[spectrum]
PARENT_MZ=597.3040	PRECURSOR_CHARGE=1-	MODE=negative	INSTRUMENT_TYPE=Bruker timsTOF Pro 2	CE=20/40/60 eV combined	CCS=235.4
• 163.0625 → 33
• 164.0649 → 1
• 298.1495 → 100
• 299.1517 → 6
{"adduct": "[2M-H]-", "formula": "C13H19F2N5O", "groups": "urea; piperidine", "smiles": "C(=O)(NCc1nc(C2CC2)n[nH]1)N1CCC(F)(F)C(C)C1"}
